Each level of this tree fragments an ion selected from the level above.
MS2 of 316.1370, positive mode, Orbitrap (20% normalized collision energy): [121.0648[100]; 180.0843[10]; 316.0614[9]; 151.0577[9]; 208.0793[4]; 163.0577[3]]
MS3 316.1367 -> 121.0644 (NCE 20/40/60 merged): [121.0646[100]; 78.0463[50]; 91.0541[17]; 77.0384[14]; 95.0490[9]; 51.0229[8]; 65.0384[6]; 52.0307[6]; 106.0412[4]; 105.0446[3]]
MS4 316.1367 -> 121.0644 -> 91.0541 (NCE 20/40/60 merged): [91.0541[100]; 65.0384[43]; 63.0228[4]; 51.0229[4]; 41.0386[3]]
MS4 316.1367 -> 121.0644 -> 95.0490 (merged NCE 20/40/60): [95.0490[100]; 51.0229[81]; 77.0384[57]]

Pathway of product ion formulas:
C18H22NO2S+ -(C10H13NOS)-> C8H9O+ -(CH2O)-> C7H7+
C18H22NO2S+ -(C10H13NOS)-> C8H9O+ -(C2H2)-> C6H7O+
- Adduct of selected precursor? [M+H]+
- Which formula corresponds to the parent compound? C18H21NO2S
- Structure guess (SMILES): COc1ccc(CNC(=O)C(C)Sc2ccc(C)cc2)cc1
